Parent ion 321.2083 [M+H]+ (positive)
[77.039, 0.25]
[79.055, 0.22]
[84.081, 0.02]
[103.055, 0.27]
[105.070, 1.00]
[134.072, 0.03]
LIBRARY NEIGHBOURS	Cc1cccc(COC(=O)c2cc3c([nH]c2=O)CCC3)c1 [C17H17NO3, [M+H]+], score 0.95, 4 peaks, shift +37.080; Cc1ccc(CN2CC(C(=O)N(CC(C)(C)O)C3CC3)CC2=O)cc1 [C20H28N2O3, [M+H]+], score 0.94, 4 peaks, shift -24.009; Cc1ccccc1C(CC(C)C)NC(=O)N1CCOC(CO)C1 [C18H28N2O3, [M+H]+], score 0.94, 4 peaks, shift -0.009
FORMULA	C20H24N4
FRAGMENTS	134.072 C7H8N3+; 105.070 C8H9+; 103.055 C8H7+; 79.055 C6H7+; 77.039 C6H5+
SMILES	CC(c1ccccc1)N1CCC(Nc2nc(C)ccc2C#N)CC1
NAME	6-methyl-2-{[1-(1-phenylethyl)piperidin-4-yl]amino}pyridine-3-carbonitrile
INSTRUMENT	Bruker timsTOF Pro 2
COLLISION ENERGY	60 eV
CCS	179.6
